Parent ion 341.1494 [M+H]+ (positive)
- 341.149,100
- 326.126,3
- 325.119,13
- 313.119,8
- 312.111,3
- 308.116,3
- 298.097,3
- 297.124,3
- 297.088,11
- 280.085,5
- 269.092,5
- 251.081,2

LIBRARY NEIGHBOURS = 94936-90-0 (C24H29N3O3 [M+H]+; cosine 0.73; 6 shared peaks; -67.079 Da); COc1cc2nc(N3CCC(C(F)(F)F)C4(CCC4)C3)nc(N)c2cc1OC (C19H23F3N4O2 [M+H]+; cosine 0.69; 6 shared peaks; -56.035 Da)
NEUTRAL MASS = 340.1423
CANDIDATE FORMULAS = C17H22F2N2OS (+0.1 ppm), C19H20N2O4 (-0.5 ppm), C7H20F4N8OS (+1.3 ppm), C14H29ClN2OS2 (+3.4 ppm), C12H17FN8O3 (+4.0 ppm); 30 CHNOPSFCl formulas within 5 ppm
FORMULA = C19H20N2O4
PRECURSOR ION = C19H21N2O4+
SMILES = CCOc1ccc(-c2[nH]ncc2-c2ccc(OC)c(OC)c2)c(O)c1
INSTRUMENT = Orbitrap ID-X
COLLISION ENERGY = NCE 20/45/60 merged
